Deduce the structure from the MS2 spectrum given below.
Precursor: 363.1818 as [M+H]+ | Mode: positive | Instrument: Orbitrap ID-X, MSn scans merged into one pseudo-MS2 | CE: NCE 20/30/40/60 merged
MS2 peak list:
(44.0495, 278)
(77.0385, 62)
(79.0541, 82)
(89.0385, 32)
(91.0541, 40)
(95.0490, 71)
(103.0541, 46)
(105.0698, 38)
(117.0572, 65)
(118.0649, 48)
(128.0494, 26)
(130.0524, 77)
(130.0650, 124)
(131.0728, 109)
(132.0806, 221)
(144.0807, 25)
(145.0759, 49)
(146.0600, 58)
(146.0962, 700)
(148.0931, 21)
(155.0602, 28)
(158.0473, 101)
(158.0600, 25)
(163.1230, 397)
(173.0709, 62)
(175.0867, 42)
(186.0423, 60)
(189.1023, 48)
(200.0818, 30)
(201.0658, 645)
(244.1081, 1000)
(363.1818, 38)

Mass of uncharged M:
362.1743
Best-matching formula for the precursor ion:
C21H23N4O2+
MS2 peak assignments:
244.1081 C13H14N3O2+; 201.0658 C11H9N2O2+; 163.1230 C10H15N2+; 146.0962 C10H12N+; 132.0806 C9H10N+; 131.0728 C9H9N+; 130.0650 C9H8N+; 44.0495 C2H6N+
The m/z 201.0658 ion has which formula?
C11H9N2O2+
Single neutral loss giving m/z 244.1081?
C8H9N
Determine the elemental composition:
C21H22N4O2
Rings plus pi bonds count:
13
Functional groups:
aniline nitrogen, urea, benzene ring, pyridine
Write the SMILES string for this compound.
Cn1c(=O)ccc2ccc(NC(=O)NCCN3CCc4ccccc43)cc21
